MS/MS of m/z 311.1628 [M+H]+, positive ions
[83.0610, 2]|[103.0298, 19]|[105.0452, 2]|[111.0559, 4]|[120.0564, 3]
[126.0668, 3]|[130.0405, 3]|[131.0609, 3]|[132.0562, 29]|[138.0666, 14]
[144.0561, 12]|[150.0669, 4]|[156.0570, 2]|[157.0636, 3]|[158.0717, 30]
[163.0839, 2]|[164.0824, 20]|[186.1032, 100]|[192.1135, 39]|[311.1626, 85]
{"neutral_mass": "310.1542", "formula": "C16H18N6O", "fragments": "192.1135 C10H14N3O+, 186.1032 C11H12N3+, 164.0824 C8H10N3O+, 158.0717 C9H8N3+, 144.0561 C8H6N3+, 138.0666 C6H8N3O+, 132.0562 C7H6N3+, 103.0298 C6H3N2+", "smiles": "Cn1ccnc(N2CCCC(Nc3ccc(C#N)cn3)C2)c1=O", "instrument": "Bruker timsTOF Pro 2", "collision_energy": "20/40/60 eV combined", "ccs": "175.2"}
